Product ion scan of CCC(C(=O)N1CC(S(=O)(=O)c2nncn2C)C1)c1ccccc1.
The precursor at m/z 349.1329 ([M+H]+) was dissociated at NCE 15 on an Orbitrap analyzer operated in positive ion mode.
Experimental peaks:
# up to 5%
186.0331 [C6H8N3O2S+] 167.0926 122.0711 56.0494 [C3H6N+]
# 5 to 30%
349.1321 [C16H21N4O3S+] 203.0596 [C6H11N4O2S+] 140.0816 124.0867 119.0853 [C9H11+] 110.0711 84.0554 [C3H6N3+]
# over 30%
285.1710
